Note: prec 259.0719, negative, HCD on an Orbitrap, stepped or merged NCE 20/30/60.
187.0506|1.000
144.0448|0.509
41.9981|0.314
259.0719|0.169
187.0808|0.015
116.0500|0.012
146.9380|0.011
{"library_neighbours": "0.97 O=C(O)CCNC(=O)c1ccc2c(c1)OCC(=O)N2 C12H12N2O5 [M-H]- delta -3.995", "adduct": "[M-H]-", "candidate_formulas": "C10H16ClF3O2 (+0.3 ppm), C9H16F3O3P (+1.0 ppm), C8H13ClN6O2 (+1.2 ppm), C13H12N2O4 (-2.0 ppm), C13H15ClF2O (+4.7 ppm); 10 CHNOPSFCl formulas within 5 ppm", "formula": "C13H12N2O4", "fragments": "187.0506 C10H7N2O2-; 144.0448 C9H6NO-; 41.9981 CNO-", "diagnostic_ions": "41.9981 = cyanate", "rdbe": "9", "groups": "carboxylic acid, amide, benzene ring, pyridine", "smiles": "O=C(O)CCNC(=O)c1cc2ccccc2c(=O)[nH]1"}
